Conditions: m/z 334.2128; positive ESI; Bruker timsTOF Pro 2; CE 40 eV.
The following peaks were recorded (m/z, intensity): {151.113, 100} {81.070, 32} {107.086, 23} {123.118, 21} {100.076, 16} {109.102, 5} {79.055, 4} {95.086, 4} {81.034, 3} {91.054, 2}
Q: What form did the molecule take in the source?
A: [M+H]+
Q: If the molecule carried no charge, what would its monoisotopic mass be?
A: 333.2052
Q: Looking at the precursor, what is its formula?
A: C18H28N3O3+
Q: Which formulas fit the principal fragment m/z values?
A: 151.113 C10H15O+; 107.086 C8H11+; 81.070 C6H9+
Q: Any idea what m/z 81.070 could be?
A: C6H9+
Q: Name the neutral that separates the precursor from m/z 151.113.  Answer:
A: C8H13N3O2
Q: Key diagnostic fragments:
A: 100.076 = methylene-morpholinium
Q: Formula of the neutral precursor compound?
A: C18H27N3O3
Q: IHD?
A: 7
Q: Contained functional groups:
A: amide, morpholine
Q: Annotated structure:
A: C1CC(=CC(=O)N2CCOC(C)C2c2nc(C)no2)CCC1(C)C
